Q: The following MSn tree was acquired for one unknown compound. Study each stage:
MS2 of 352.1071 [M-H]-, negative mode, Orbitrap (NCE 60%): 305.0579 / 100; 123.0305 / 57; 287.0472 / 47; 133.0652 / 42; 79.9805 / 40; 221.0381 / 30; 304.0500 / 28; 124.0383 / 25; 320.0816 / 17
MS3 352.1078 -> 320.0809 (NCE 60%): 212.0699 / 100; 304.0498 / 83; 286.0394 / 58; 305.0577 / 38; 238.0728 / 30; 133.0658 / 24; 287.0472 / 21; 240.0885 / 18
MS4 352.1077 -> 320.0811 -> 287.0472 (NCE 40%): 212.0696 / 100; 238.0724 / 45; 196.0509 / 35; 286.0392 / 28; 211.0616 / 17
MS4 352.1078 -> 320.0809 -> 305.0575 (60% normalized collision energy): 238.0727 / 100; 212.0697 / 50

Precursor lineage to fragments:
C14H18N5O4S- -(CH4O)-> C13H14N5O3S- -(CH5O)-> C12H9N5O2S-
C14H18N5O4S- -(CH4O)-> C13H14N5O3S- -(CH3)-> C12H11N5O3S-
FORMULA	C14H19N5O4S
NAME	Gefapixant
SMILES	COc1cc(C(C)C)c(Oc2cnc(N)nc2N)cc1S(N)(=O)=O
